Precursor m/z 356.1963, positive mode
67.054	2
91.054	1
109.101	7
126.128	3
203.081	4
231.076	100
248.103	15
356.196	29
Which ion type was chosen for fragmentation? [M+H]+
Possible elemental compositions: C17H29ClF3NO (+0.1 ppm), C18H27F2N3S (-1.0 ppm), C20H25N3O3 (-1.6 ppm), C15H34ClN3S2 (+2.1 ppm); 21 CHNOPSFCl formulas within 5 ppm
Which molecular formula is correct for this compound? C20H25N3O3
How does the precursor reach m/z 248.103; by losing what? C8H12
Canonical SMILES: O=C(CCCn1c(=O)[nH]c2ccccc2c1=O)NCCC1=CCCCC1
Which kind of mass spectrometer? Orbitrap ID-X
Which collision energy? 20% (normalized)
